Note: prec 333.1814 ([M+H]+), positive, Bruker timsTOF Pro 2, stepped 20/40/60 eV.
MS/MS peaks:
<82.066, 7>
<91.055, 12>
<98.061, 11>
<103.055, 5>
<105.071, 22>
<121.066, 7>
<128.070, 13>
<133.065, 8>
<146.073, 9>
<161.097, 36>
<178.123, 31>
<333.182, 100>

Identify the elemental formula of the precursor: C18H25N2O4+. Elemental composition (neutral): C18H24N2O4. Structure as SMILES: C1CC1(CNC(=O)C1CCC(C(=O)O)NC1)c1ccccc1OC.
